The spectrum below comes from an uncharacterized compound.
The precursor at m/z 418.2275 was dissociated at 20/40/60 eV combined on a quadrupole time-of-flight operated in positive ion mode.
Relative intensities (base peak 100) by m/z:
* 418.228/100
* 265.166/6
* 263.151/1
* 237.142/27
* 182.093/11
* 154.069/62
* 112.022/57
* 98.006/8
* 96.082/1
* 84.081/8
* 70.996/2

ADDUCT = [M+H]+
FORMULA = C21H31N5O2S
SMILES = CC(C)Cc1ncc(CN2CCCC(n3ncc(N4CCC(O)C4)cc3=O)C2)s1
